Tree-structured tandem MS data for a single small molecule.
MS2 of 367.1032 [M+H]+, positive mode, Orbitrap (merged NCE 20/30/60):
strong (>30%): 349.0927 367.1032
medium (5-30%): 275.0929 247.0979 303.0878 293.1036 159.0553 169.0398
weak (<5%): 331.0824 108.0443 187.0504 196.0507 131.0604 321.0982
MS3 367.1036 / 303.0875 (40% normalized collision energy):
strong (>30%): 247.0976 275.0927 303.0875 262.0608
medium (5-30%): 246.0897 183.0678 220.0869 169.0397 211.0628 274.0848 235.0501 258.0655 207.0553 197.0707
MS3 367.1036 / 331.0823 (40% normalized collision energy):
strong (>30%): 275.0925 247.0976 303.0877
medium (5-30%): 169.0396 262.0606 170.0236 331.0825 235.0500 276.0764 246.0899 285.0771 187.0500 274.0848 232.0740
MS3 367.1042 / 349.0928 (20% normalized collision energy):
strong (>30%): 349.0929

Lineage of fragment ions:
C18H15N4O5+, minus CH4O3 gives C17H11N4O2+
C18H15N4O5+, minus H4O2 gives C18H11N4O3+
C18H15N4O5+, minus H2O gives C18H13N4O4+
FORMULA: C18H14N4O5
SMILES: O=C(O)c1cccc(Nc2nccc(Nc3ccc(O)c(C(=O)O)c3)n2)c1
